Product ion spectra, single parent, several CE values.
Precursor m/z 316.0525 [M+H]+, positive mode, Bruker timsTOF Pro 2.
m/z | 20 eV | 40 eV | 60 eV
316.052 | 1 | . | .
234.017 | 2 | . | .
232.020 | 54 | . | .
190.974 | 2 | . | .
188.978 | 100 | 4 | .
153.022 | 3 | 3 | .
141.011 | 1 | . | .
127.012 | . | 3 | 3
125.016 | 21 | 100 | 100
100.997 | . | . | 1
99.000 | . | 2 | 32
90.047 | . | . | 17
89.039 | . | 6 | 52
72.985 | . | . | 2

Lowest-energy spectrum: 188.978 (C7H6ClO2S+) on top. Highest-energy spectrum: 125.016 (C7H6Cl+) on top.
Formula	C12H14ClN3O3S
Smiles	c1(S(=O)(=O)N(C)Cc2noc(C)n2)ccc(Cl)cc1C
Name	4-chloro-N,2-dimethyl-N-[(5-methyl-1,2,4-oxadiazol-3-yl)methyl]benzene-1-sulfonamide
